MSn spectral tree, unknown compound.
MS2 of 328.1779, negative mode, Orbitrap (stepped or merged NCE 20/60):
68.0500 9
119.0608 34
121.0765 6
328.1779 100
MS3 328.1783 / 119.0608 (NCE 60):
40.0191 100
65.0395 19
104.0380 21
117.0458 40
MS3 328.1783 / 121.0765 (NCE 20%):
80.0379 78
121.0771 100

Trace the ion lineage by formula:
C17H22N5O2-, minus C10H15N3O2 gives C7H7N2-
C17H22N5O2-, minus C10H13N3O2 gives C7H9N2-
adduct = [M-H]-
formula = C17H23N5O2
smiles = Cn1nc(C2CCCOC2)cc1NC(=O)c1cnc2n1CCCC2
